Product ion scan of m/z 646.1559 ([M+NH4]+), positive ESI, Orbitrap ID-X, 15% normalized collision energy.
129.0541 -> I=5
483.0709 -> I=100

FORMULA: C33H24O13
FRAGMENTS: 483.0709 C27H15O9+, 129.0541 C6H9O3+
CLASS: Phenylpropanoids and polyketides > Coumarins and derivatives > Coumarin glycosides
SMILES: CC1OC(Oc2ccc3ccc(=O)oc3c2-c2c(O)ccc3cc(Oc4ccc5ccc(=O)oc5c4)c(=O)oc23)C(O)C(O)C1O
NAME: Edgeworoside A
